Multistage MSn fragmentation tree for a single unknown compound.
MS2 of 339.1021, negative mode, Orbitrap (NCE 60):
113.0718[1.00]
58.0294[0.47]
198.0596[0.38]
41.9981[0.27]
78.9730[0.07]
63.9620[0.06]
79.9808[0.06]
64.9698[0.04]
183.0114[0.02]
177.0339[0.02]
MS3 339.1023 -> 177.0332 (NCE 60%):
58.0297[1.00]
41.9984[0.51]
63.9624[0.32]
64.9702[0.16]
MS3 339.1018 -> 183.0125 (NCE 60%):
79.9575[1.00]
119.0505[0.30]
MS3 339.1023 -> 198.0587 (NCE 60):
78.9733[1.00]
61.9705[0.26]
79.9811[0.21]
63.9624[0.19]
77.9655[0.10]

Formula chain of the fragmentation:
C15H19N2O5S- -(C10H10O2)-> C5H9N2O3S-
C15H19N2O5S- -(C7H12N2O2)-> C8H7O3S-
C15H19N2O5S- -(C6H7NO3)-> C9H12NO2S-
adduct: [M-H]-
formula: C15H20N2O5S
smiles: c1(S(=O)(=O)N2CCNC(=O)CC2)cc(C(=O)O)ccc1C(C)C
